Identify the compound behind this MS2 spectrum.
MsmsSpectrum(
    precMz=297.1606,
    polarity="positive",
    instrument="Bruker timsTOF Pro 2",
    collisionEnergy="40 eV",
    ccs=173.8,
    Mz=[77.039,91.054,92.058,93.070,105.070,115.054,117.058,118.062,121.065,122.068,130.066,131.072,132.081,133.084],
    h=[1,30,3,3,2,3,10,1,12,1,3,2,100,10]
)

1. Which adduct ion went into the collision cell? [M+H]+
2. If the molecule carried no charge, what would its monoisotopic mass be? 296.1525
3. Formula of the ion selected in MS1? C18H21N2O2+
4. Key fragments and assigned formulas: 132.081 C9H10N+, 121.065 C8H9O+, 117.058 C8H7N+, 93.070 C7H9+, 91.054 C7H7+
5. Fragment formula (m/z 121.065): C8H9O+
6. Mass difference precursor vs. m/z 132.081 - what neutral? C9H11NO2
7. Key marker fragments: 91.054 = benzyl/tropylium
8. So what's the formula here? C18H20N2O2
9. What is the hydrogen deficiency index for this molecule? 10
10. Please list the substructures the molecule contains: amide, methoxy, aniline nitrogen, benzene ring
11. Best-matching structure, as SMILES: COc1ccccc1CNC(=O)CN1CCc2ccccc21
